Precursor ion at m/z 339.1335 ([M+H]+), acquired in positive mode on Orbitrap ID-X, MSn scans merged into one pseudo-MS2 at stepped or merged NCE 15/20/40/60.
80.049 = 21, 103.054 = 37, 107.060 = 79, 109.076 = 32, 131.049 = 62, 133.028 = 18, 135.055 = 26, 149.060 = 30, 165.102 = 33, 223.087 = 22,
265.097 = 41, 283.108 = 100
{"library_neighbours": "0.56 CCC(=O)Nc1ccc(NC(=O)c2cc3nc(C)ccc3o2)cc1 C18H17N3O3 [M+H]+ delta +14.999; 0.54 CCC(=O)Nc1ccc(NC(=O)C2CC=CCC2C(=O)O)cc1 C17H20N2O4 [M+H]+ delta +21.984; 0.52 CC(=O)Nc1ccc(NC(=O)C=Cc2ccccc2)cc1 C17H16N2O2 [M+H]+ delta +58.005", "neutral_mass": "338.1267", "candidate_formulas": "C11H19F5N2O4 (-0.8 ppm), C19H18N2O4 (-1.3 ppm), C12H23F4O4P (-2.3 ppm), C14H21F3N2O2S (-4.0 ppm); 34 CHNOPSFCl formulas within 5 ppm", "formula": "C19H18N2O4", "fragments": "283.108 C16H15N2O3+, 131.049 C9H7O+, 107.060 C6H7N2+", "smiles": "CCC(=O)Nc1ccc(NC(=O)CC2OC(=O)c3ccccc32)cc1"}
